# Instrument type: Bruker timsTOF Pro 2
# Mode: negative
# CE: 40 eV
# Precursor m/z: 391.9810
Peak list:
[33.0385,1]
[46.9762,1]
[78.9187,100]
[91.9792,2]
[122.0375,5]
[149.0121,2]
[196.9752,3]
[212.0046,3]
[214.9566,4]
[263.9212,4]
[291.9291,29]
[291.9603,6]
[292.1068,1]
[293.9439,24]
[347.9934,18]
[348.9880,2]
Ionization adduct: [M-H]-. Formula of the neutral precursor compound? C13H16BrNO6S. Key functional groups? carboxylic acid; methoxy; sulfonamide; benzene ring; pyrrolidine; aryl bromide. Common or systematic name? 1-(2-bromo-4,5-dimethoxybenzenesulfonyl)pyrrolidine-3-carboxylic acid. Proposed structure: COc1cc(Br)c(S(=O)(=O)N2CCC(C(=O)O)C2)cc1OC.
